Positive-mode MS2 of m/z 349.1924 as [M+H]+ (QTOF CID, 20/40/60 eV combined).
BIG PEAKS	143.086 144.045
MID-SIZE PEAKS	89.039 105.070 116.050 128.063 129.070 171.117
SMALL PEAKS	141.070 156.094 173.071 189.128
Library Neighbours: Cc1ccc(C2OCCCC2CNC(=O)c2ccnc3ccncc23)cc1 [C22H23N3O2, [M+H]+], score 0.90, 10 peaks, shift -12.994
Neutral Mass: 348.1838
Formula: C22H24N2O2
Fragments: 171.117 C13H15+; 144.045 C9H6NO+; 143.086 C11H11+; 129.070 C10H9+; 128.063 C10H8+; 116.050 C8H6N+; 105.070 C8H9+; 89.039 C7H5+
Groups: amide, nitrile, benzene ring
Smiles: Cc1ccc(C2OCCCC2CNC(=O)c2ccc(CC#N)cc2)cc1
